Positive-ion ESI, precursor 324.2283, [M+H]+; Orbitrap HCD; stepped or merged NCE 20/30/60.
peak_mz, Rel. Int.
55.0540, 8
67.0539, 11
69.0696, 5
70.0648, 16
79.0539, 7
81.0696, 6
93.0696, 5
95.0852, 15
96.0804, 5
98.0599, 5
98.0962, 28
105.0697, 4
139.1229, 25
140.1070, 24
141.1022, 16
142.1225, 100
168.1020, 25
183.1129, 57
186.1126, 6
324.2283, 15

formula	C17H29N3O3
smiles	O=C(C)N1CCC(NC(=O)N2CCC(C3CCOC3)C2)C(C)C1
